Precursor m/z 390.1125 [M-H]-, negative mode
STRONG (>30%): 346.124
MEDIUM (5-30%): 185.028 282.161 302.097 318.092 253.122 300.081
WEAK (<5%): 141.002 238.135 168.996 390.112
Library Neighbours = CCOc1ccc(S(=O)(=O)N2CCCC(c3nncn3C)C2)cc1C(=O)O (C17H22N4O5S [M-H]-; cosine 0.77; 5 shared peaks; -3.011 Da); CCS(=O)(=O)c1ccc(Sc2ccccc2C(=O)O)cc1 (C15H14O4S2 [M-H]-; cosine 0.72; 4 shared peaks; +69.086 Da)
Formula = C18H21N3O5S
Smiles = CCOc1ccc(S(=O)(=O)N2CC=C(c3ccnn3C)CC2)cc1C(=O)O
Instrument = Bruker timsTOF Pro 2
Collision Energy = 20 eV
Ccs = 187.5
